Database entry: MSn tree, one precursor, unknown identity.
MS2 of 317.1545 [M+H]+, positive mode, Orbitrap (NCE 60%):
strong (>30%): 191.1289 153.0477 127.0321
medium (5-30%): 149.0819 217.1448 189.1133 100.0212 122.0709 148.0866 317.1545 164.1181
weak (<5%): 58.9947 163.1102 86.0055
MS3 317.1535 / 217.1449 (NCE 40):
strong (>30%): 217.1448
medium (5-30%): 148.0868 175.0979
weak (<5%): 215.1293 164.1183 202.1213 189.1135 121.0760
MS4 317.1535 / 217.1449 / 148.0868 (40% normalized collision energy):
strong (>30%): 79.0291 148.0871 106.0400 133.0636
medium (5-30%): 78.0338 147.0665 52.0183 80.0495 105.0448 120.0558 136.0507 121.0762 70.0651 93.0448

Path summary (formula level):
C15H21N6S+, minus C3H4N2S gives C12H17N4+, minus C4H7N gives C8H10N3+
FORMULA: C15H20N6S
SMILES: c1cc(N2CCN(c3nccs3)CC2)nc(N2CCCC2)n1
NAME: 2-(pyrrolidin-1-yl)-4-[4-(1,3-thiazol-2-yl)piperazin-1-yl]pyrimidine
